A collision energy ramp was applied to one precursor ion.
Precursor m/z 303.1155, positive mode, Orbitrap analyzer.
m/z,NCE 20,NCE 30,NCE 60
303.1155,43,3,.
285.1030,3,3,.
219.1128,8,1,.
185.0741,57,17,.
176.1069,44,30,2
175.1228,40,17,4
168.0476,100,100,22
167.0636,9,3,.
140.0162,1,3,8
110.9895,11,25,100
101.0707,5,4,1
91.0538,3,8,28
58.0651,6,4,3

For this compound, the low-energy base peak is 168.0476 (C8H10NOS+) and the high-energy base peak is 110.9895 (C5H3OS+).
Question: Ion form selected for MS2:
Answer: [M+H]+
Question: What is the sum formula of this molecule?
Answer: C16H18N2O2S
Question: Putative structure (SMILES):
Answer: O=C(Cc1ccccc1)NCCCNC(=O)c1cccs1
